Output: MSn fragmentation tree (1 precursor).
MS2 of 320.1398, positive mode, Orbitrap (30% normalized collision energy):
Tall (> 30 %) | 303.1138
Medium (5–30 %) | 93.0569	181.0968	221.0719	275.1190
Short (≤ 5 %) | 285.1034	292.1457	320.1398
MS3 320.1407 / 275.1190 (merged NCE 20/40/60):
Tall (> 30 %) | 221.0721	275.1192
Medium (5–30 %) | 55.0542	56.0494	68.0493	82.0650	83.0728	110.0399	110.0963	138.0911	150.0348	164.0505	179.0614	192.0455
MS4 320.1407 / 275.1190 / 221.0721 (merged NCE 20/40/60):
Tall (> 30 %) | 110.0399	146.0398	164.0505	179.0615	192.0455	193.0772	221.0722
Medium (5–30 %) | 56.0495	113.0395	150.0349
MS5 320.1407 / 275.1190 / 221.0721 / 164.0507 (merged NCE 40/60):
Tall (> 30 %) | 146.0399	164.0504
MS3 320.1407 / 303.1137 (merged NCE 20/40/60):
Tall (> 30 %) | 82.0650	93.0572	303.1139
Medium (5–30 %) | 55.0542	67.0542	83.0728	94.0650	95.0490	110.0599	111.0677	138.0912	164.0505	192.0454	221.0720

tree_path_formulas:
C16H19FN3O3+, minus CH3NO gives C15H16FN2O2+, minus C4H6 gives C11H10FN2O2+, minus C2H3NO gives C9H7FNO+
C16H19FN3O3+, minus H3N gives C16H16FN2O3+
{"adduct": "[M+H]+", "formula": "C16H18FN3O3", "smiles": "NC(=O)C1CCN(C2CC(=O)N(c3cccc(F)c3)C2=O)CC1", "name": "1-[1-(3-fluorophenyl)-2,5-dioxopyrrolidin-3-yl]piperidine-4-carboxamide"}
